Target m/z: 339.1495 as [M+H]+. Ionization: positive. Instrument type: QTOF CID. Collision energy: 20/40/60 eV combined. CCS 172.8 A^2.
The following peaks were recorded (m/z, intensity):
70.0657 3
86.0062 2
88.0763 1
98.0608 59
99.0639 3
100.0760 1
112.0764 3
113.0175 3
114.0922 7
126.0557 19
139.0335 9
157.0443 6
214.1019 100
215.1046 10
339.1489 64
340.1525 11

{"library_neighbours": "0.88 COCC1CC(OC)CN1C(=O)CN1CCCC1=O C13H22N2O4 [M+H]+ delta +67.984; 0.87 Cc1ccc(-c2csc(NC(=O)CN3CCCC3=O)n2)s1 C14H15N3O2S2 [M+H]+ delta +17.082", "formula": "C15H22N4O3S", "smiles": "CN1CCOC(CN(C(=O)CN2CCCC2=O)c2nccs2)C1"}
